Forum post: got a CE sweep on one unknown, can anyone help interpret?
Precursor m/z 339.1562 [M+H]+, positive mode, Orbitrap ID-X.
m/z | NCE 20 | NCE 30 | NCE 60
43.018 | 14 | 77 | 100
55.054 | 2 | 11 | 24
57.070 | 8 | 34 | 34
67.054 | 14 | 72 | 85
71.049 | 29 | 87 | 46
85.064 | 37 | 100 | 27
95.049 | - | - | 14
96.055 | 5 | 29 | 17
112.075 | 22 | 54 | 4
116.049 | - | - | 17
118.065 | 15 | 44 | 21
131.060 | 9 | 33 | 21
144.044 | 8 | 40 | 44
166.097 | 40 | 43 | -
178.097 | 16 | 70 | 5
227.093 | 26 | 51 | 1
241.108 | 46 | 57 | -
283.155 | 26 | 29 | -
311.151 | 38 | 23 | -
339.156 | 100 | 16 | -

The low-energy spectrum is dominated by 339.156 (C17H19N6O2+), the high-energy spectrum by 43.018 (C2H3O+).
Which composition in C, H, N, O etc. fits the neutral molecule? C17H18N6O2. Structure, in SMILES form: O=C(Nc1cnn(CC2CCCO2)c1)c1cn(-c2ccccc2)nn1.
